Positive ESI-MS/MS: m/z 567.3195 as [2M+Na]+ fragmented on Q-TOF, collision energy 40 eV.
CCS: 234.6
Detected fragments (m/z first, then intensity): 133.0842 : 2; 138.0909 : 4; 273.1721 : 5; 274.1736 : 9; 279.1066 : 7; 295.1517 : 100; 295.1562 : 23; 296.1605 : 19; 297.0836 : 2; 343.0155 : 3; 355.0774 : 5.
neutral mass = 272.1637
formula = C15H20N4O
groups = amide, aniline nitrogen, benzene ring, pyrazole
smiles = Cc1nn(C)c(C)c1NC(=O)CN(C)c1ccccc1
